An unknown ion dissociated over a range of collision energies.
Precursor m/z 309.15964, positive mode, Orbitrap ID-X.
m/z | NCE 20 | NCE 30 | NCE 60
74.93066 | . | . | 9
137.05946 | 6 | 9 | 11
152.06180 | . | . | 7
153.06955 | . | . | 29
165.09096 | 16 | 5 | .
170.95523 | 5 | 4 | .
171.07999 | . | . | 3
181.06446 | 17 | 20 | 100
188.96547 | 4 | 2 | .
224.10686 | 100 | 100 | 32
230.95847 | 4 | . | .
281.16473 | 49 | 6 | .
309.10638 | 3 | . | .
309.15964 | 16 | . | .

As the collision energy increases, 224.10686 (C15H14NO+) gives way to 181.06446 (C13H9O+) as the dominant ion.
ADDUCT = [M+H]+
FRAGMENTS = 281.16473 C18H21N2O+; 224.10686 C15H14NO+; 181.06446 C13H9O+; 153.06955 C12H9+
FORMULA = C19H20N2O2
SMILES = CCC1C(=O)NCCN1C(=O)c1ccc(-c2ccccc2)cc1
